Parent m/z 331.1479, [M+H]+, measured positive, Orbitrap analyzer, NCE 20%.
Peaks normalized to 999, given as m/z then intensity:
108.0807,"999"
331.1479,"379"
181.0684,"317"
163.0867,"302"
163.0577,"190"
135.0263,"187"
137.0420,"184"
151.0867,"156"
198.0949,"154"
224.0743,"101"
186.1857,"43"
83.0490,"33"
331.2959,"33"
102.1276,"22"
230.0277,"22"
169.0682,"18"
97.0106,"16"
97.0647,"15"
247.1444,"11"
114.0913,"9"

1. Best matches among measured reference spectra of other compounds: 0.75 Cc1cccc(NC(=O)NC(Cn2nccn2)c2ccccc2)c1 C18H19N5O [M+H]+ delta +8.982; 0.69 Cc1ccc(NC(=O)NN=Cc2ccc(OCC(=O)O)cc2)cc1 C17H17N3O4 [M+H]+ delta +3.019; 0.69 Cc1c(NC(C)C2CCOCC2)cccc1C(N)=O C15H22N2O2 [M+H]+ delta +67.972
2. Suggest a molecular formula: C18H22N2O2S
3. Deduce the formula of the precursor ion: C18H23N2O2S+
4. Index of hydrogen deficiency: 9
5. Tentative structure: Cc1ccccc1NC(=O)NCC1(c2cccs2)CCOCC1
